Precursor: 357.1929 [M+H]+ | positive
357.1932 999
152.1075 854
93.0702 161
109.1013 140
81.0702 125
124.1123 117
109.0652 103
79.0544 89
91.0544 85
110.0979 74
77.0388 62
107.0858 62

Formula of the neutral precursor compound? C19H24N4O3
What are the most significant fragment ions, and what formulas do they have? 152.1075 C9H14NO+; 109.1013 C8H13+; 93.0702 C7H9+
Putative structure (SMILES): Cc1noc(COc2ccc(NC(=O)CC3CC4CCC(C3)N4)cc2)n1
Instrument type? Bruker timsTOF Pro 2
Which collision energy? stepped 20/40/60 eV
CCS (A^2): 197.3
